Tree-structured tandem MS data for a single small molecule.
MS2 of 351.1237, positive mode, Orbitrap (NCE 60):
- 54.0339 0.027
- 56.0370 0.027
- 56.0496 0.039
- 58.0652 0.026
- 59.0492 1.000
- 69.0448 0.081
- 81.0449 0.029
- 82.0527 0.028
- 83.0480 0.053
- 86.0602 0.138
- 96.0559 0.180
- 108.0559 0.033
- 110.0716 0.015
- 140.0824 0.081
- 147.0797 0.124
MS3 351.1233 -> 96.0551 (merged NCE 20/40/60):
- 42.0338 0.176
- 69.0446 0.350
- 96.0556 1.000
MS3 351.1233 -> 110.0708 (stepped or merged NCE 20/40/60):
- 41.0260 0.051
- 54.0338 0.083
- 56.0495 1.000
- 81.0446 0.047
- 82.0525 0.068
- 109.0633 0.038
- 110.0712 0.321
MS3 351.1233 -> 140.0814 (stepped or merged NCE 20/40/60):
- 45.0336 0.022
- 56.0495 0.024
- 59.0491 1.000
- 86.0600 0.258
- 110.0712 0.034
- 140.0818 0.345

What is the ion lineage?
C14H19N6O3S+ -(C10H13N3O3S)-> C4H6N3+
C14H19N6O3S+ -(C9H11N3O3S)-> C5H8N3+
C14H19N6O3S+ -(C8H9N3O2S)-> C6H10N3O+
ADDUCT	[M+H]+
FORMULA	C14H18N6O3S
SMILES	COCCn1cc(NS(=O)(=O)c2cnc3c(c2)c(C)nn3C)cn1
